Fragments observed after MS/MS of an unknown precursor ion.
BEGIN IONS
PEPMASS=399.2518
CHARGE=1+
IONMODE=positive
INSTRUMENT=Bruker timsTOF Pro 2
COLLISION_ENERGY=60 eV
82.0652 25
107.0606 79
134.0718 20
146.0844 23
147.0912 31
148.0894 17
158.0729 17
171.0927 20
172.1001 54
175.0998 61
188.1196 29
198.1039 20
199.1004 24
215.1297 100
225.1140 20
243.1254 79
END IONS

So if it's [M+H]+, the molecule itself is 399.2518 - 1.0073 = 398.2445 Da.
We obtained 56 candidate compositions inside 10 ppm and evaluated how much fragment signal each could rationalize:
C21H30N6O2 +3.8 ppm, 100%
C16H28F2N10 -5.3 ppm, 90%
C26H30N4 -6.3 ppm, 81%
m/z 199.1004 -> C11H11N4+ (from C21H30N6O2); no match within C16H28F2N10.
Most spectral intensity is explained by C21H30N6O2; it sits at +3.8 ppm with RDBE 10.
Working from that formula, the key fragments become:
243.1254 C13H15N4O+, loss of C8H16N2O
215.1297 C12H15N4+, loss of C9H16N2O2
199.1004 C11H11N4+, loss of C10H20N2O2
188.1196 C11H14N3+, loss of C10H17N3O2
175.0998 C9H11N4+, loss of C12H20N2O2
107.0606 C6H7N2+, loss of C15H24N4O2
82.0652 C5H8N+, loss of C16H23N5O2
Bond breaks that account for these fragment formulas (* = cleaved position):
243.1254 *C(=O)c1cn(-c2nc(C)cc(C)n2)nc1C(C)C
215.1297 *c1cn(-c2nc(C)cc(C)n2)nc1C(C)C
175.0998 *c1cn(-c2nc(C)cc(C)n2)nc1*
107.0606 *c1nc(C)cc(C)n1
Compound: CC(=O)N1CCC(CN(C)C(=O)c2cn(-c3nc(C)cc(C)n3)nc2C(C)C)C1; Formula: C21H30N6O2
